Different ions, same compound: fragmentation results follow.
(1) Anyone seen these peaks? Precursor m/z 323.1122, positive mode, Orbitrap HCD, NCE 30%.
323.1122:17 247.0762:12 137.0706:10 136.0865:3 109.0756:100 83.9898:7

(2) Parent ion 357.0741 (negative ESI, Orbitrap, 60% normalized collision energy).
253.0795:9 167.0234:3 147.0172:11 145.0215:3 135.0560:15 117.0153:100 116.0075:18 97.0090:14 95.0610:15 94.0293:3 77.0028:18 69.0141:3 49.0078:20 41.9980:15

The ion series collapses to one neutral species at 322.1049 from 323.1122 as [M+H]+; 322.1047 from 357.0741 as [M+Cl]-.
formula: C12H14F4N4O2
fragments: from the [M+Cl]- precursor, 167.0234 C5H3F4N2-; 147.0172 C5H2F3N2-; 135.0560 C7H7N2O-; 95.0610 C5H7N2-; 41.9980 CNO-
smiles: C(C(=O)N1N=C(C(F)F)CC1(O)C(F)F)n1nc(C)cc1C
